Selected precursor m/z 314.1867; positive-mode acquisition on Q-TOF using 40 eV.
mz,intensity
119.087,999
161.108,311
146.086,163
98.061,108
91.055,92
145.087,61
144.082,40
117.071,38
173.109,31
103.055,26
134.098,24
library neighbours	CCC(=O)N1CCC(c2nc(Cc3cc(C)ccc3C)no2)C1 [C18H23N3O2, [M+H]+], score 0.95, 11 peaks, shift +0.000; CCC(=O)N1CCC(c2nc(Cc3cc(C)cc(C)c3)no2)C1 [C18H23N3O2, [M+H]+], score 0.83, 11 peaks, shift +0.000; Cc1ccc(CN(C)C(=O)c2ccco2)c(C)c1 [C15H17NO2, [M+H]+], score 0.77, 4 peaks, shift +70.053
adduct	[M+H-H2O]+
candidate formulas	C18H25N3O3 (+1.2 ppm), C14H29F3NO2P (+3.6 ppm), C13H25F4N3O2 (+5.1 ppm), C16H22FN7 (-6.3 ppm); 24 CHNOPSFCl formulas within 10 ppm
formula	C18H25N3O3
smiles	CCN(CC(=O)O)C1CC(NC(=O)C2Cc3ccccc3CN2)C1
name	2-{ethyl[3-(1,2,3,4-tetrahydroisoquinoline-3-amido)cyclobutyl]amino}acetic acid
